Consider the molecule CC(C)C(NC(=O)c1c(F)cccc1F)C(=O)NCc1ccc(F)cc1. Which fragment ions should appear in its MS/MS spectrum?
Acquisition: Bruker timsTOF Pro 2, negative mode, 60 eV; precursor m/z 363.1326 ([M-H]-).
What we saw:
73.009,15% 93.015,100% 95.030,4% 97.005,62% 113.021,27% 206.050,7%
Collision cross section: 184.6
